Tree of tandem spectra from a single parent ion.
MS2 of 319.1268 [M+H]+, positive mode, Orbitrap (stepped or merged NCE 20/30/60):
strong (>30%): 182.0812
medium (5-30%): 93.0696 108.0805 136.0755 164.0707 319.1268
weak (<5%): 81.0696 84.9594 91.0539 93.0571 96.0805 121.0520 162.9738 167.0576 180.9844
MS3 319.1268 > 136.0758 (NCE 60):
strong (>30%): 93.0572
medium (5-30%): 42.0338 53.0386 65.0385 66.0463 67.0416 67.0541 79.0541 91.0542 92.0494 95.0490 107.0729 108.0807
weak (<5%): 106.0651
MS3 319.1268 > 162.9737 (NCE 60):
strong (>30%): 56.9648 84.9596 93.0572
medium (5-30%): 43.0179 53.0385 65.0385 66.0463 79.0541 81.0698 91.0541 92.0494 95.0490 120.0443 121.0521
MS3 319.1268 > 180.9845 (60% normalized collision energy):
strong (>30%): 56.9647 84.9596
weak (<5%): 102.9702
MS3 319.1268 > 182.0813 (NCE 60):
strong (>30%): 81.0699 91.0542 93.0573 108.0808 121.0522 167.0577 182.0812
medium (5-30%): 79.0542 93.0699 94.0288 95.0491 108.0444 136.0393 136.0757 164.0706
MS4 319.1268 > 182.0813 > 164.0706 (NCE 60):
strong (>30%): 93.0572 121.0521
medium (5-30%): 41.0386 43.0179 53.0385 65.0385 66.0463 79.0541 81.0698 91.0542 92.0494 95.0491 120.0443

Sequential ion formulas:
C14H18F3N2O3+ -(C6H8F3NO2)-> C8H10NO+
formula	C14H17F3N2O3
smiles	CC(C)c1ccc(C(=O)N2CCOC(C(F)(F)F)C2)c(=O)[nH]1
